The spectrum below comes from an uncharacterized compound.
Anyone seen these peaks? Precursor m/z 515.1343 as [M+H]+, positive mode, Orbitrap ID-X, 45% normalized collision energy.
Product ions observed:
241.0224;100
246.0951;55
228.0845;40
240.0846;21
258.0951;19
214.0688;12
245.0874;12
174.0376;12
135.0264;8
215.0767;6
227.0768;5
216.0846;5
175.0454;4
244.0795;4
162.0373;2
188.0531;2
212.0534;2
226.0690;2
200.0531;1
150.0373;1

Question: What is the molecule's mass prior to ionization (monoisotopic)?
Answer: 514.1286
Question: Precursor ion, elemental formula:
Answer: C25H22F3N4O3S+
Question: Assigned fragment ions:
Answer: 258.0951 C15H16NOS+, 246.0951 C14H16NOS+, 244.0795 C14H14NOS+, 241.0224 C10H4F3N2O2+
Question: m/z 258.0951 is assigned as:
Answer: C15H16NOS+
Question: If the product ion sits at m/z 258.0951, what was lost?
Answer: C10H6F3N3O2
Question: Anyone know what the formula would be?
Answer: C25H21F3N4O3S
Question: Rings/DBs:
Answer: 16
Question: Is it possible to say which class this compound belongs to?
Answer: Oxadiazoles
Question: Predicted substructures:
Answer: amide, benzene ring, thiazole, trifluoromethyl
Question: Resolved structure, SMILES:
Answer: O=C(NCC1(c2nc(-c3ccccc3)cs2)CCOCC1)c1cccc(-c2noc(C(F)(F)F)n2)c1
